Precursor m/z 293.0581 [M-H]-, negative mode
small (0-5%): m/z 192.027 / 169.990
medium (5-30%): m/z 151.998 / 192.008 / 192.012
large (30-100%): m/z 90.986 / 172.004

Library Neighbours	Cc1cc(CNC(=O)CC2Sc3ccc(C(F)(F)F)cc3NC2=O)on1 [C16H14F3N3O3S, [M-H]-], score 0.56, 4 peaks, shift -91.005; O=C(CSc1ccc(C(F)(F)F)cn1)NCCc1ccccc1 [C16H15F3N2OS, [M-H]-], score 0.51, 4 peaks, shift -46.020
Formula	C11H13F3N2O2S
Smiles	CC(CO)NC(=O)CSc1ccc(C(F)(F)F)cn1
Name	N-(1-hydroxypropan-2-yl)-2-{[5-(trifluoromethyl)pyridin-2-yl]sulfanyl}acetamide
Instrument	Bruker timsTOF Pro 2
Collision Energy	40 eV
Ccs	160.6
